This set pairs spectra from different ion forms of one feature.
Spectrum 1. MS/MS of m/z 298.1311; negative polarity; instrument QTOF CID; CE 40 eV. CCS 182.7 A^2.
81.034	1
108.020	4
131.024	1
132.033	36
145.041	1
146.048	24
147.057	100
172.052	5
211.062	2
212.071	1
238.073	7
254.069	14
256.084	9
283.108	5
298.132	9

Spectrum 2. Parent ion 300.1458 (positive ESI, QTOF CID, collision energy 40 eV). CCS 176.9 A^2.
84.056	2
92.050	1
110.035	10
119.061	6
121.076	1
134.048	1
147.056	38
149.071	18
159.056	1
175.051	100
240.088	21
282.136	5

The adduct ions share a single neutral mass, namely 299.1384 from 298.1311 as [M-H]-, 299.1385 from 300.1458 as [M+H]+.
1. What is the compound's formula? C15H17N5O2
2. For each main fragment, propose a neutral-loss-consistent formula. from the [M+H]+ precursor, 240.088 C12H10N5O+; 175.051 C9H7N2O2+; 149.071 C8H9N2O+; 147.056 C8H7N2O+; 110.035 C4H4N3O+
3. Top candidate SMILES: CC(C)n1ccc(NC(=O)c2ccc3[nH]c(=O)n(C)c3c2)n1
